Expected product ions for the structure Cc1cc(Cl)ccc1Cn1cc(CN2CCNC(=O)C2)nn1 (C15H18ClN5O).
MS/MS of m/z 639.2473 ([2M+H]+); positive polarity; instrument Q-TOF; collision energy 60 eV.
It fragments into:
tall [over 30%]:
139.0316
medium [5 to 30%]:
101.0717, 192.0576
short [up to 5%]:
85.0762, 125.0139, 125.0960, 129.0707, 137.0712, 152.0271, 156.0816, 157.0899, 191.0509, 292.1211, 292.1327
